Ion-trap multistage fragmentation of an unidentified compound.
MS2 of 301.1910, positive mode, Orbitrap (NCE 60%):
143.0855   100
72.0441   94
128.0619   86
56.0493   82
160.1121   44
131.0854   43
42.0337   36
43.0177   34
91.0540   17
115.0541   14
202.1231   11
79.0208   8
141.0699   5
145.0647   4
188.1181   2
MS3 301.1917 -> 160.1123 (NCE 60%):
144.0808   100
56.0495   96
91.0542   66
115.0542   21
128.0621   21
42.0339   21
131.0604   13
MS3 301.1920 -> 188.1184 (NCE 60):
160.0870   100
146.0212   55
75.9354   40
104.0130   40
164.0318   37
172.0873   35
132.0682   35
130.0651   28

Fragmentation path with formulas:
C18H25N2O2+ -(C7H11NO2)-> C11H14N+
What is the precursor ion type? [M+H]+. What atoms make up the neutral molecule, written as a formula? C18H24N2O2. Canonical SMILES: CC(=O)N1CCC(C(=O)NC2CCC2)(c2ccccc2)CC1.
